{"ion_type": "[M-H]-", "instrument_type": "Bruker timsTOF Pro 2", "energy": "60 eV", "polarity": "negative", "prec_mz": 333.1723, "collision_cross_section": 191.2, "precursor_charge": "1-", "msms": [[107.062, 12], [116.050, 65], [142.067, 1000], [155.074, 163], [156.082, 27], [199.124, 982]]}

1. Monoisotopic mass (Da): 334.1794
2. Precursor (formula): C20H21N4O-
3. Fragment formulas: 199.124 C13H15N2-; 155.074 C11H9N-; 142.067 C10H8N-; 116.050 C8H6N-
4. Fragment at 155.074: C11H9N-
5. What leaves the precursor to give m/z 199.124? C7H6N2O
6. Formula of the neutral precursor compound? C20H22N4O
7. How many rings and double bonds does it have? 12
8. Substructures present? amide; benzene ring; indole; piperidine; pyrazole
9. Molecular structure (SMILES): O=C(c1n[nH]c2c1CCC2)N1CCC(c2c[nH]c3ccccc23)CC1
